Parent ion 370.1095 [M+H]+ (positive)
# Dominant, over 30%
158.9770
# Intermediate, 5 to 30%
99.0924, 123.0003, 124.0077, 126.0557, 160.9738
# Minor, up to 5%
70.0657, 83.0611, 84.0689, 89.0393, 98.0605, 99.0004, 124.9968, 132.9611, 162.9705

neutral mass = 369.1011
formula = C17H21Cl2N3O2
fragments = 158.9770 C7H5Cl2+, 126.0557 C6H8NO2+, 124.0077 C7H5Cl+, 123.0003 C7H4Cl+, 99.0924 C5H11N2+, 84.0689 C4H8N2+
groups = imide; tertiary amine; benzene ring; piperazine; aryl chloride
smiles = O=C1CCC(=O)N1CCN1CCN(Cc2ccc(Cl)cc2Cl)CC1
instrument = Bruker timsTOF Pro 2
collision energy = 60 eV
ccs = 188.9
